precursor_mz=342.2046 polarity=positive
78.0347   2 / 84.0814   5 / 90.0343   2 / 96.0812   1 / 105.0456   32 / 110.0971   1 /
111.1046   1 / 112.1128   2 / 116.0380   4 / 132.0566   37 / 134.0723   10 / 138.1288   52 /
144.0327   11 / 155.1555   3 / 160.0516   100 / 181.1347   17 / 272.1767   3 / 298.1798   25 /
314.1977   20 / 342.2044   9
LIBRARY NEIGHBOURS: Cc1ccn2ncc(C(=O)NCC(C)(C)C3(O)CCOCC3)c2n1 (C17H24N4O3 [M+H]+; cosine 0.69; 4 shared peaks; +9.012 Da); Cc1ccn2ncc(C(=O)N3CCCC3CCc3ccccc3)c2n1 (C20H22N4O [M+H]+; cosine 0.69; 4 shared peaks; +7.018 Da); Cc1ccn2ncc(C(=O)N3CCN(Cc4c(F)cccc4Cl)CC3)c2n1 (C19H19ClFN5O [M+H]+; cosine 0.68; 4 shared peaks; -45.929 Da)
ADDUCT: [M+H]+
CANDIDATE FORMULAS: C17H23N7O (+2.7 ppm), C13H31N3O5S (-3.3 ppm), C13H29ClFN5O2 (-6.0 ppm), C14H27N7OS (-7.2 ppm), C14H29F2N3O2S (+7.2 ppm); 31 CHNOPSFCl formulas within 10 ppm
FORMULA: C17H23N7O
DIAGNOSTIC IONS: 84.0814 = tetrahydropyridinium (piperidine type)
SMILES: Nc1nnnn1-c1cccc(C(=O)NC2CC(N3CCCCC3)C2)c1
INSTRUMENT: Bruker timsTOF Pro 2
COLLISION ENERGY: 20/40/60 eV combined
CCS: 191.3
